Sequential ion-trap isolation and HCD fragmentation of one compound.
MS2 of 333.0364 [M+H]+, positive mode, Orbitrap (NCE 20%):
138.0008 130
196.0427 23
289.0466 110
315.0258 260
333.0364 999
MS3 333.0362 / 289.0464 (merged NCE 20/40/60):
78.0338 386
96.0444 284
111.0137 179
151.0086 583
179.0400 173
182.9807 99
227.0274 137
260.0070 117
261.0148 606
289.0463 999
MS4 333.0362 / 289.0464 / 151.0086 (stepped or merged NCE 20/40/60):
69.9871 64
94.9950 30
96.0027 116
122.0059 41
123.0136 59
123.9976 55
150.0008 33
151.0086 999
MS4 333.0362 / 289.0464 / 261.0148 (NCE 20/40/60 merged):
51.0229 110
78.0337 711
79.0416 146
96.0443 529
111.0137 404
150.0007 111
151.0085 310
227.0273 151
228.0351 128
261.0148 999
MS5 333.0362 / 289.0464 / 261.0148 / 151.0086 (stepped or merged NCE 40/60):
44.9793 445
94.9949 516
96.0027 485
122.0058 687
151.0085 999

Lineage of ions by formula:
C15H13N2O3S2+, minus CO2 gives C14H13N2OS2+, minus C7H8NS gives C7H5NOS+
C15H13N2O3S2+, minus CO2 gives C14H13N2OS2+, minus C2H4 gives C12H9N2OS2+, minus C5H4NS gives C7H5NOS+
FORMULA: C15H12N2O3S2
SMILES: CCOc1ccc2nc(Sc3ncccc3C(=O)O)sc2c1
